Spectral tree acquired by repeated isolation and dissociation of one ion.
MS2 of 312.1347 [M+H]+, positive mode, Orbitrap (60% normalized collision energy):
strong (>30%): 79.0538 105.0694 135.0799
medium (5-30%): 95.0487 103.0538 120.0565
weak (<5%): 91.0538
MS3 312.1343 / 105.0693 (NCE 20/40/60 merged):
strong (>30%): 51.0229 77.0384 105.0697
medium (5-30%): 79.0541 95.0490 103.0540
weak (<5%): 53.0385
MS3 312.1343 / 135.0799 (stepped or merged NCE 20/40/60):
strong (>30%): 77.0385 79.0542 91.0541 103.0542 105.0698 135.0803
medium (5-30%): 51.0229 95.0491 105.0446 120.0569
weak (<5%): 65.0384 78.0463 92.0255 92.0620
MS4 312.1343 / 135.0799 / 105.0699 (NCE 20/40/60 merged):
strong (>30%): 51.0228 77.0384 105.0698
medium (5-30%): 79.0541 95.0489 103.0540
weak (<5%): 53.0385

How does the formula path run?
C17H18N3O3+, minus C9H9N3O3 gives C8H9+
C17H18N3O3+, minus C8H7N3O2 gives C9H11O+, minus CH2O gives C8H9+
Q: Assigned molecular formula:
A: C17H17N3O3
Q: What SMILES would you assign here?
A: c1(-c2ccc(=O)n(CCc3ccc(OC)cc3)c2)nc(C)no1
